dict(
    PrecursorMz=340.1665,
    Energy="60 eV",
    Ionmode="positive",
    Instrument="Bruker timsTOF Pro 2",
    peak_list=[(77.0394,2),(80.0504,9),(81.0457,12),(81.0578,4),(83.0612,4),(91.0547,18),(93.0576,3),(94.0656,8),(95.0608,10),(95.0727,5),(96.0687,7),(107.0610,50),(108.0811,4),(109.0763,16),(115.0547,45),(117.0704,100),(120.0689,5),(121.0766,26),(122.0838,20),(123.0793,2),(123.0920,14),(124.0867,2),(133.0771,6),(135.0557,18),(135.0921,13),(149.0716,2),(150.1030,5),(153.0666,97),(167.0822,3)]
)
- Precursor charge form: [M+H]+
- What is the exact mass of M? 339.1583
- Ion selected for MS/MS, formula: C19H22N3O3+
- Peak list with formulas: 153.0666 C7H9N2O2+; 121.0766 C7H9N2+; 117.0704 C9H9+; 115.0547 C9H7+; 107.0610 C6H7N2+
- Note: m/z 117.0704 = C9H9+
- Loss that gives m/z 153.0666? C12H13NO
- Diagnostic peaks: 91.0547 = benzyl/tropylium
- Write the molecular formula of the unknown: C19H21N3O3
- What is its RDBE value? 11
- Which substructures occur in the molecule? carboxylic acid; amide; benzene ring; pyrrolidine; imidazole
- Give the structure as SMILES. Cn1cncc1C1CN(C(=O)C2CCc3ccccc32)CC1C(=O)O
